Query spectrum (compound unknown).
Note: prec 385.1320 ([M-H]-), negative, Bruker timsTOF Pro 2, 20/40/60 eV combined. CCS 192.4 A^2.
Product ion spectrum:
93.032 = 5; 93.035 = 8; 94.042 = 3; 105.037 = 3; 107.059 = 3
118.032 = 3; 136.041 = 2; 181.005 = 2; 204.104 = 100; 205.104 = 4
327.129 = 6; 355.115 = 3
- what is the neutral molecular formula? C21H23ClN2O3
- Proposed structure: O=C(COc1ccccc1C(=O)N1CCCCC1)NCc1cccc(Cl)c1
- So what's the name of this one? N-[(3-chlorophenyl)methyl]-2-[2-(piperidine-1-carbonyl)phenoxy]acetamide
